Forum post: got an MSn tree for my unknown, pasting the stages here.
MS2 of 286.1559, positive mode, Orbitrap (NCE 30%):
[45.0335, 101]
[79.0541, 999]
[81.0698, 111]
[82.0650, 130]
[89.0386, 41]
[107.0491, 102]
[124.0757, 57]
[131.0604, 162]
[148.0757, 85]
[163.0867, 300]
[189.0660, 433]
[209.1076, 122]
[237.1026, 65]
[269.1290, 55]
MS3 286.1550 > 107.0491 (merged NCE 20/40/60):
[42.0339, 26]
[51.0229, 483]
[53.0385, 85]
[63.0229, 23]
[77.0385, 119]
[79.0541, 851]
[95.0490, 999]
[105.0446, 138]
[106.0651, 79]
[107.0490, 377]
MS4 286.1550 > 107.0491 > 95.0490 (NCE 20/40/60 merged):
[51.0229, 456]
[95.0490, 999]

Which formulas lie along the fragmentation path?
C16H20N3O2+ -(C9H13N3O)-> C7H7O+ -(C)-> C6H7O+
{"adduct": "[M+H]+", "formula": "C16H19N3O2", "smiles": "COCc1ccc(-c2noc(C3CC(N)C4CC34)n2)cc1"}
